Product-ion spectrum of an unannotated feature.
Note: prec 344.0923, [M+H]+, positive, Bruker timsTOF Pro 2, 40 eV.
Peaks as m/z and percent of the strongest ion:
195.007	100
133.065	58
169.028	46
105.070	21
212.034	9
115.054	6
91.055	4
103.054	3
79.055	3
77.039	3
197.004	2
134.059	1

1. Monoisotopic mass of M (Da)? 343.0836
2. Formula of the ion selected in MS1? C16H15ClN5O2+
3. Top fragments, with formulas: 195.007 C7H4ClN4O+; 169.028 C6H6ClN4+; 133.065 C9H9O+
4. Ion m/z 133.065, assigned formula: C9H9O+
5. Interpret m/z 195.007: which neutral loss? C9H11NO
6. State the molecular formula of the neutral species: C16H14ClN5O2
7. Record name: 1-{6-chloro-[1,2,4]triazolo[1,5-a]pyridin-2-yl}-3-[(1S,2R)-2-hydroxy-2,3-dihydro-1H-inden-1-yl]urea
8. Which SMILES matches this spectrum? O=C(Nc1nc2ccc(Cl)cn2n1)NC1c2ccccc2CC1O
